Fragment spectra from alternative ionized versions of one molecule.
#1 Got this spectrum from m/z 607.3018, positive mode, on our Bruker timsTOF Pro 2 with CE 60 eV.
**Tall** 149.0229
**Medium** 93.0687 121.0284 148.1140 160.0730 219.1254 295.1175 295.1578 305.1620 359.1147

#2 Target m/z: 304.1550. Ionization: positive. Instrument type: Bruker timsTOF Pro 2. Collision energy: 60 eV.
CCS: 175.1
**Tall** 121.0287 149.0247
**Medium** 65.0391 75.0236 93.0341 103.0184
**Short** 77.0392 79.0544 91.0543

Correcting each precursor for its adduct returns 303.1473 from 607.3018 as [2M+H]+, 303.1477 from 304.1550 as [M+H]+.
formula: C17H21NO4
fragments: from the [M+H]+ precursor, 149.0247 C8H5O3+, 121.0287 C7H5O2+, 93.0341 C6H5O+, 75.0236 C6H3+, 65.0391 C5H5+
smiles: O=C(O)c1cccc(C(=O)N2CCC(C3CCCO3)CC2)c1
